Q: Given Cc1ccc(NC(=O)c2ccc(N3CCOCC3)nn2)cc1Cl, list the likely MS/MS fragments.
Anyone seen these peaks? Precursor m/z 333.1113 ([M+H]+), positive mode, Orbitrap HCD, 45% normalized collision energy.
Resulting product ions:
[333.111[72%] C16H18ClN4O2+|289.085[38%] C14H14ClN4O+|210.087[100%]|168.021[16%] C8H7ClNO+|164.071[62%]|140.026[40%] C7H7ClN+|136.076[37%] C8H10NO+|122.071[21%] C6H8N3+]
